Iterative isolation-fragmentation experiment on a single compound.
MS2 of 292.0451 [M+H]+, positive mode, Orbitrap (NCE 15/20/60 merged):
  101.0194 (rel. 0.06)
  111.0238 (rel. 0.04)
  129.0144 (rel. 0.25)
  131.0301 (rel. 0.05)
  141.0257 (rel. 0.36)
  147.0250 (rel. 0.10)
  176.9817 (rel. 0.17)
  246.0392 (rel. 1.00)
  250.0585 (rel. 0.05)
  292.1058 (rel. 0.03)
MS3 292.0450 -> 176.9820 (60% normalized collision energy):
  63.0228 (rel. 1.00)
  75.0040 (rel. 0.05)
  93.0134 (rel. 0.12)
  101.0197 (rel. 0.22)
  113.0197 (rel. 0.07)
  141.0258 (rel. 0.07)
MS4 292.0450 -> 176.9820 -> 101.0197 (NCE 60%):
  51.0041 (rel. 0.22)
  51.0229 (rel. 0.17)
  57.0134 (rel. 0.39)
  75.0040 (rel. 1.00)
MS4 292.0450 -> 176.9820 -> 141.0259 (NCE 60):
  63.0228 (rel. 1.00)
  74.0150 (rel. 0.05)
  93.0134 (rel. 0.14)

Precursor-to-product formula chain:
C11H12F2NO4S+ -(C5H9NO2)-> C6H3F2O2S+
Formula: C11H11F2NO4S
Smiles: O=C(O)C1CCCN1S(=O)(=O)c1c(F)cccc1F
